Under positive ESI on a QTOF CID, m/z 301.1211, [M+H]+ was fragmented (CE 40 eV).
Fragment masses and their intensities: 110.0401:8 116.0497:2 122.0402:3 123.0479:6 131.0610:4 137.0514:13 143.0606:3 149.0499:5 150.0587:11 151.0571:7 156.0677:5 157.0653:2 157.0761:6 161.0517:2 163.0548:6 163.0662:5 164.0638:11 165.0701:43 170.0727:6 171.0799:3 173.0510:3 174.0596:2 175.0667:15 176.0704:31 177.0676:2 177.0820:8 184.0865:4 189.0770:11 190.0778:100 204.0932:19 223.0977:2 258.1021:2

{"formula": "C14H13FN6O", "smiles": "Fc1ccc(NCc2ccon2)cc1-n1nnnc1C1CC1"}
